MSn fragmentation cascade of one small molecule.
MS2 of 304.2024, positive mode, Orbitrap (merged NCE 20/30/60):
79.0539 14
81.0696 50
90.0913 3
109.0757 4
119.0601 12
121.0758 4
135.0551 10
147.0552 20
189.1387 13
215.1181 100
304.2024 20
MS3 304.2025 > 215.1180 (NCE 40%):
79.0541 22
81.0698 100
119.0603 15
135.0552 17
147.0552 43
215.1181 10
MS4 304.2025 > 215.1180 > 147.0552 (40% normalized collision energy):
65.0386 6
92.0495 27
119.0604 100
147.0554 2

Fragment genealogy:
C17H26N3O2+ -(C4H11NO)-> C13H15N2O+ -(C5H8)-> C8H7N2O+
Adduct: [M+H]+
Formula: C17H25N3O2
Smiles: CC(O)CCNC(=O)Nc1ccccc1N1CC2CCC1C2
